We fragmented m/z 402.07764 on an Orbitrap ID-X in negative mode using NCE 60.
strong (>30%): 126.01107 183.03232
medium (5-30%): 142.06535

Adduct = [M+Cl]-
Neutral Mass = 367.1088
Precursor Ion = C20H18Cl2N3O2-
Fragments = 183.03232 C8H8ClN2O-; 126.01107 C6H5ClN-
Formula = C20H18ClN3O2
Rdbe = 13
Groups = amide, benzene ring, pyridine, aryl chloride
Smiles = c1cc(Cl)ccc1NC(=O)CNC(=O)CCc1ccc2ccccc2n1
